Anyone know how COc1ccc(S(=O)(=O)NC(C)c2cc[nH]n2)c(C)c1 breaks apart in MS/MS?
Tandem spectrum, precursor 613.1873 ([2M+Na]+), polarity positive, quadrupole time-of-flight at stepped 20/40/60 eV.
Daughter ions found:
W (below 5%): [121.040]
M (5-30%): [150.067]
S (above 30% of base peak): [318.089]
Ion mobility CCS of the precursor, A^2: 243.9
